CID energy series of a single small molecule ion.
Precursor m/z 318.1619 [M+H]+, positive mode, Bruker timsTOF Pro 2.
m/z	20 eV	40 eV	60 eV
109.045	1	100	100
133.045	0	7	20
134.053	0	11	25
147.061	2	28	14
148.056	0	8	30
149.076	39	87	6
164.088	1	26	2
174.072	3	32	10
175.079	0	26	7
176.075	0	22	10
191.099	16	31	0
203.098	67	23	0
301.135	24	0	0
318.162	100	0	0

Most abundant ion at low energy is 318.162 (C17H21FN3O2+); at high energy it is 109.045 (C7H6F+).
1. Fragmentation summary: 301.135 C17H18FN2O2+; 203.098 C12H12FN2+; 191.099 C11H12FN2+; 176.075 C10H9FN2+; 149.076 C10H10F+; 147.061 C10H8F+; 134.053 C9H7F+; 133.045 C9H6F+
2. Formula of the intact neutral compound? C17H20FN3O2
3. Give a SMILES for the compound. Cc1ccc(F)cc1C1(c2noc(C3OCCC3CN)n2)CC1
